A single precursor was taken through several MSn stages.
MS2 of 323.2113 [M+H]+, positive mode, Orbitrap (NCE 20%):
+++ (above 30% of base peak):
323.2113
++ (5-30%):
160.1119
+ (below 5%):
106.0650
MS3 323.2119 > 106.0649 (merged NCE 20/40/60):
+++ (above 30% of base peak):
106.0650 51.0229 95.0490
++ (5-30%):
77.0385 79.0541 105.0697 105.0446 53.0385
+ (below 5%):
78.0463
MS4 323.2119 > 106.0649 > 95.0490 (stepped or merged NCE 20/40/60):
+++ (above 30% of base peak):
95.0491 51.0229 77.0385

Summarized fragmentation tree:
C21H27N2O+ -(C14H19NO)-> C7H8N+
- Predicted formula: C21H26N2O
- In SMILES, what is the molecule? Cc1ccccc1CCC(=O)NCC1CCCN1c1ccccc1
